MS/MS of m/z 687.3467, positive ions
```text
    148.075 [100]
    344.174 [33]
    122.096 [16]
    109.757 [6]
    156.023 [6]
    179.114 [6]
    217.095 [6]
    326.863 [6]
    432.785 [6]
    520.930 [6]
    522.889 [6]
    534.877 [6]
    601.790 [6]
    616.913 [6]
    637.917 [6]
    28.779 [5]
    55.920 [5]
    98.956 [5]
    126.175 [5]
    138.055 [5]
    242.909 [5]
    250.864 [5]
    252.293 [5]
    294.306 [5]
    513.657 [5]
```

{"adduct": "[2M+H]+", "formula": "C19H22FN3O2", "fragments": "148.075 C9H10NO+; 122.096 C8H12N+", "smiles": "C1CN(c2cc(F)cc(NC(=O)c3ccc(N(C)C)cc3)c2)CCO1", "instrument": "Bruker timsTOF Pro 2", "collision_energy": "60 eV", "ccs": "256.0"}
